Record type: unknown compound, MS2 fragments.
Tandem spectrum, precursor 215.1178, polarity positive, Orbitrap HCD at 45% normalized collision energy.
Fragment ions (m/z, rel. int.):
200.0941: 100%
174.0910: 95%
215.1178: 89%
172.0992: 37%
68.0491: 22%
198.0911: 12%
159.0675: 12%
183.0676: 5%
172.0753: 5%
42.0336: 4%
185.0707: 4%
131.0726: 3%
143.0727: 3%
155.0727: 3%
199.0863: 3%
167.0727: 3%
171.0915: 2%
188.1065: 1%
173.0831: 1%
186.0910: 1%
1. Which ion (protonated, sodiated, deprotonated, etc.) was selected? [M+H]+
2. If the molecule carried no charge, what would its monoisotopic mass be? 214.1106
3. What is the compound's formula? C13H14N2O
4. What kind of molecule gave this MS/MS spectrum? Alkaloids and derivatives > Harmala alkaloids
5. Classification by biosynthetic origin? Alkaloids / Tryptophan alkaloids
6. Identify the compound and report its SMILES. COc1ccc2c3c([nH]c2c1)C(C)=NCC3
7. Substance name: harmaline
